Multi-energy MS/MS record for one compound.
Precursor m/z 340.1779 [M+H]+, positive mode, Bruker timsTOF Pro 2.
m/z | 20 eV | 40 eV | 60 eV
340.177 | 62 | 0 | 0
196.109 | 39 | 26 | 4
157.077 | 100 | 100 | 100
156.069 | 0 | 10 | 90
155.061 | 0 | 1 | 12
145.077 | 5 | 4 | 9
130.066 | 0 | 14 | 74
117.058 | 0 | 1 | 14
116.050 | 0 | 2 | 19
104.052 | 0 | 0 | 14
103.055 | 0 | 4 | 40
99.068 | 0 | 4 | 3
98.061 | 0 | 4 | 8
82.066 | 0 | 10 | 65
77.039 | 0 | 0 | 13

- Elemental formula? C18H21N5O2
- In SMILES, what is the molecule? N1(Cc2nccn2-c2ccccc2)CC(O)C(Oc2cnn(C)c2)C1
